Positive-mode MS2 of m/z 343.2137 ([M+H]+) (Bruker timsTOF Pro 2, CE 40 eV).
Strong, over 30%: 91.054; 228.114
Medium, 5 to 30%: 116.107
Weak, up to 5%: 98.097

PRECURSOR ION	C19H27N4O2+
FORMULA	C19H26N4O2
RDBE	9
SMILES	CC1CCN(C(=O)NCCc2nccn2Cc2ccccc2)C1CO
